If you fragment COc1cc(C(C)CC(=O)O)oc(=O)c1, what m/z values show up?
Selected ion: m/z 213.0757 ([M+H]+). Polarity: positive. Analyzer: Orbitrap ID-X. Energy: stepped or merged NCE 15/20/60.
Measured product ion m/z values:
213.0761 128 C10H13O5+, 195.0653 1000 C10H11O4+, 167.0704 73 C9H11O3+, 139.0753 72 C8H11O2+, 125.0595 326 C7H9O2+, 125.0232 64 C6H5O3+, 97.0645 106 C6H9O+, 69.0332 138 C4H5O+
